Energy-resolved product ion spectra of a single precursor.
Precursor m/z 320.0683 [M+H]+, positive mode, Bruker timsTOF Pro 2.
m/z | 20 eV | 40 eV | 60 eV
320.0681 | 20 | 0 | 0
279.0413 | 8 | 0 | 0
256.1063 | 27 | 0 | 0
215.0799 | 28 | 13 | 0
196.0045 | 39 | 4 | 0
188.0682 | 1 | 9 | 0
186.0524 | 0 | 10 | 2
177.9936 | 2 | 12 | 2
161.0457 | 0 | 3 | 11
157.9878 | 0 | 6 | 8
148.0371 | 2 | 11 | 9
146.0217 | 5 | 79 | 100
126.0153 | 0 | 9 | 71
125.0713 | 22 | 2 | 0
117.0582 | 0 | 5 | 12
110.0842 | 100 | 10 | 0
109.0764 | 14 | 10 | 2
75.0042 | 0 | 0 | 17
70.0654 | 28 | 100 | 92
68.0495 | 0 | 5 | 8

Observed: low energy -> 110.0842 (C6H10N2+) base peak; high energy -> 146.0217 (C6H3F3N+) base peak.
Fragments	148.0371 C6H5F3N+; 146.0217 C6H3F3N+; 126.0153 C6H2F2N+; 110.0842 C6H10N2+; 109.0764 C6H9N2+; 70.0654 C4H8N+
Formula	C12H12F3N3O2S
Smiles	N#CCCN(C1CC1)S(=O)(=O)c1ccc(C(F)(F)F)cn1
